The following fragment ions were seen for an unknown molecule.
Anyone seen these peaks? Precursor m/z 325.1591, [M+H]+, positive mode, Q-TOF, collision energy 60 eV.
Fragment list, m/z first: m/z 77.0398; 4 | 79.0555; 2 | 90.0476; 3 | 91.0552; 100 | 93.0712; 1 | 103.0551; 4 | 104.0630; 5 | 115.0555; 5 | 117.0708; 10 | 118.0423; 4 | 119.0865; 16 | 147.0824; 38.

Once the [M+H]+ adduct is accounted for, M = 325.1591 - 1.0073 = 324.1518 Da.
Q: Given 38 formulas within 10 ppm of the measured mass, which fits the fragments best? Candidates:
C24H20O +1.3 ppm, 100%
C21H21FO2 -2.3 ppm, 100%
C16H24N2O3S +3.3 ppm, 100%
C18H22F2O3 -5.8 ppm, 100%
C18H25ClO3 +8.0 ppm, 100%
Product-ion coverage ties C16H24N2O3S with C24H20O; formula assigned as C16H24N2O3S (+3.3 ppm, RDBE 6).
My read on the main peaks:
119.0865 C9H11+, loss of C7H14N2O3S
118.0423 C8H6O+, loss of C8H19N2O2S
117.0708 C9H9+, loss of C7H16N2O3S
115.0555 C9H7+, loss of C7H18N2O3S
104.0630 C8H8+, loss of C8H17N2O3S
103.0551 C8H7+, loss of C8H18N2O3S
91.0552 C7H7+, loss of C9H18N2O3S; benzyl/tropylium
77.0398 C6H5+, loss of C10H20N2O3S; phenyl
Identified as CCCc1ccc(C(=O)N2CCCC(S(=O)(=O)NC)C2)cc1 (molecular formula C16H24N2O3S).
